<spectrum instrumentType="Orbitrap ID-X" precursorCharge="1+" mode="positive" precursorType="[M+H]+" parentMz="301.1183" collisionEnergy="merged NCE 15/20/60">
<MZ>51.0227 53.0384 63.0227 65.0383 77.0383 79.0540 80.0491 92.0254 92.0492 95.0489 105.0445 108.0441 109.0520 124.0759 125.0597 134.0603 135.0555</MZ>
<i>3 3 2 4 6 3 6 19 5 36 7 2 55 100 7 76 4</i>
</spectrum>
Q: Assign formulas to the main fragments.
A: 134.0603 C8H8NO+; 124.0759 C7H10NO+; 109.0520 C6H7NO+; 95.0489 C6H7O+; 92.0492 C6H6N+; 92.0254 C6H4O+; 80.0491 C5H6N+; 77.0383 C6H5+
Q: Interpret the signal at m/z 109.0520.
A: C6H7NO+
Q: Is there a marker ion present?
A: 77.0383 = phenyl
Q: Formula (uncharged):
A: C16H16N2O4
Q: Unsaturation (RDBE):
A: 10
Q: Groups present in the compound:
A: methoxy; benzene ring
Q: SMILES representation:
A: c1cc(OC)ccc1C=NOC(=O)Nc1ccccc1OC
